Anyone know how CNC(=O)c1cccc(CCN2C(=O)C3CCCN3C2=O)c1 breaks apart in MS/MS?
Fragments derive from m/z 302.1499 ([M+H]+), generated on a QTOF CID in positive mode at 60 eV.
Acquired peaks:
add_peak(70.0656, 28) = C4H8N+
add_peak(77.0390, 74) = C6H5+
add_peak(91.0547, 39) = C7H7+
add_peak(103.0549, 100) = C8H7+
add_peak(105.0705, 20) = C8H9+
add_peak(118.0661, 34) = C8H8N+
add_peak(128.0504, 57) = C9H6N+
add_peak(146.0607, 17) = C9H8NO+
